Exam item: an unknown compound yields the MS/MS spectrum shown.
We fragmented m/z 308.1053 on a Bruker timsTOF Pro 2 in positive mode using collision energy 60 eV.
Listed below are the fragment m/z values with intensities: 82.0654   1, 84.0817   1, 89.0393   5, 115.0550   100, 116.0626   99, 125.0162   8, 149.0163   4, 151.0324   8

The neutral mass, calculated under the [M+H]+ assumption, is 308.1053 - 1.0073 = 307.0980 Da.
46 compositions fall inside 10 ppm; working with C16H18ClNO3 (+1.6 ppm; RDBE 8).
Reading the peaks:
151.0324 C9H8Cl+, loss of C7H11NO3
149.0163 C9H6Cl+, loss of C7H13NO3
125.0162 C7H6Cl+, loss of C9H13NO3; chlorobenzyl
116.0626 C9H8+, loss of C7H11ClNO3
115.0550 C9H7+, loss of C7H12ClNO3
89.0393 C7H5+, loss of C9H14ClNO3
Which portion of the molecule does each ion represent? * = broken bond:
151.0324 *C1(c2ccc(Cl)cc2)CC1
149.0163 *C1(c2ccc(Cl)cc2)CC1
116.0626 *c1ccc(C2(*)CC2)cc1
115.0550 *c1ccc(C2(*)CC2)cc1
Structure: c1(C2(C(=O)N3CCC(C)(C(=O)O)C3)CC2)ccc(Cl)cc1 (C16H18ClNO3).
